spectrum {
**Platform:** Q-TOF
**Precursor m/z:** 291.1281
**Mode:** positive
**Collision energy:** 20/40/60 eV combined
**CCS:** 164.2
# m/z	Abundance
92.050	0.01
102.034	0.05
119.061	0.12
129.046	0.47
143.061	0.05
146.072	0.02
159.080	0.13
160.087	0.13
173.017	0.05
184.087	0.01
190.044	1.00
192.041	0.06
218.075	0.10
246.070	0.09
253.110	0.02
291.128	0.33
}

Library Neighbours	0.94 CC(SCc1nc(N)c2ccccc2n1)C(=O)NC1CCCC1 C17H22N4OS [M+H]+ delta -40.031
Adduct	[M+H]+
Candidate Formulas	C14H18N4OS (+2.4 ppm), C13H23ClN2OS (-3.9 ppm), C8H20F2N4O3S (-5.5 ppm); 28 CHNOPSFCl formulas within 10 ppm
Formula	C14H18N4OS
Smiles	CC(SCc1nc(N)c2ccccc2n1)C(=O)N(C)C
